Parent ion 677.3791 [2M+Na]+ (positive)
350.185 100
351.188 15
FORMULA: C19H25N3O2
FRAGMENTS: 350.185 C19H25N3NaO2+
INSTRUMENT: Bruker timsTOF Pro 2
COLLISION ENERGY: 40 eV
CCS: 260.4
